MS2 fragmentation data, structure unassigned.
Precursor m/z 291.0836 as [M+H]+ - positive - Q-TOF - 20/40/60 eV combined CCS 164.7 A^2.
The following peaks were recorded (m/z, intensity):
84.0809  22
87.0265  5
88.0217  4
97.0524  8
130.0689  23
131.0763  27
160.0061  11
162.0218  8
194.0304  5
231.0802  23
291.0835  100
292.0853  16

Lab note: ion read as [M+H]+, so M = 291.0836 - 1.0073 = 290.0763 Da.
Candidates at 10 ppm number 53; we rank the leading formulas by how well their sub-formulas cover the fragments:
C11H18N2O3S2 +1.5 ppm, 90%
C8H16F2N2O5S +5.3 ppm, 90%
C6H19ClN6OS2 +4.5 ppm, 85%
Parsimony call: C11H18N2O3S2 (+1.5 ppm, RDBE 4) beats C8H16F2N2O5S, which covers the fragments equally but needs more heteroatom kinds.
Which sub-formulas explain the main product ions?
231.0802 C9H15N2O3S+, loss of C2H4S
160.0061 C5H6NO3S+, loss of C6H13NS
131.0763 C6H13NS+, loss of C5H6NO3S
130.0689 C6H12NS+, loss of C5H7NO3S
84.0809 C5H10N+, loss of C6H9NO3S2
So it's S(=O)(=O)(c1c(C)noc1C)N1CCSC(C)(C)C1, which fits C11H18N2O3S2.
